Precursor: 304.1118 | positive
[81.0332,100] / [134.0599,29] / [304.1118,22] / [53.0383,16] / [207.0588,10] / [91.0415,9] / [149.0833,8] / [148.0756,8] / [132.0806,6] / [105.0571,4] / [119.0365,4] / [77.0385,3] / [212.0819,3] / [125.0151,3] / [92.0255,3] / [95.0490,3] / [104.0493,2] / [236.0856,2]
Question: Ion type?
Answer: [M+H]+
Question: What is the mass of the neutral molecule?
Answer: 303.1041
Question: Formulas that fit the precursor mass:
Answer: C10H20F2NO5P (-0.6 ppm), C8H17N9S2 (-1.0 ppm), C9H16F3N3O5 (+1.1 ppm), C15H17N3O2S (+1.2 ppm); 22 CHNOPSFCl formulas within 5 ppm
Question: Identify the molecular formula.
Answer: C15H17N3O2S
Question: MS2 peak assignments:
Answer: 207.0588 C10H11N2OS+; 149.0833 C9H11NO+; 134.0599 C8H8NO+; 81.0332 C5H5O+; 53.0383 C4H5+
Question: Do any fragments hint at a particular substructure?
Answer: 77.0385 = phenyl
Question: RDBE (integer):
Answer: 9
Question: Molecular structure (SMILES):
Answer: COc1ccc(C(C)=NNC(=S)NCc2ccco2)cc1
Question: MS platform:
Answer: Orbitrap ID-X, MSn scans merged into one pseudo-MS2
Question: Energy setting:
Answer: stepped or merged NCE 15/20/40/45/60
